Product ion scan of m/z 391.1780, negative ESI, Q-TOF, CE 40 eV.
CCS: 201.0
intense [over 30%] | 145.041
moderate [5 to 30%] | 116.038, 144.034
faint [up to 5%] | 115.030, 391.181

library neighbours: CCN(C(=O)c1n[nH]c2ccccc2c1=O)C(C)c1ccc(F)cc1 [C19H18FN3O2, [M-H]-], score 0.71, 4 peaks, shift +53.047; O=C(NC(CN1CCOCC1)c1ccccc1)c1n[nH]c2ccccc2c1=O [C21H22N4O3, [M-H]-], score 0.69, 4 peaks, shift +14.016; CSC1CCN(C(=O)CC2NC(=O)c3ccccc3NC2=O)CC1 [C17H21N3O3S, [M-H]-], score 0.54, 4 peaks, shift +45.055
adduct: [M-H]-
candidate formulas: C22H24N4O3 (+1.1 ppm), C17H25ClN8O (+3.3 ppm), C17H24F4N4O2 (+4.4 ppm), C11H30Cl2N8O3 (+8.9 ppm), C10H30ClN8O4P (+9.3 ppm); 92 CHNOPSFCl formulas within 10 ppm
formula: C22H24N4O3
fragments: 145.041 C8H5N2O-, 144.034 C8H4N2O-, 116.038 C7H4N2-
smiles: COc1ccc(C(CNC(=O)c2nc3ccccc3c(=O)[nH]2)N2CCCC2)cc1
name: N-[2-(4-methoxyphenyl)-2-(pyrrolidin-1-yl)ethyl]-4-oxo-3,4-dihydroquinazoline-2-carboxamide
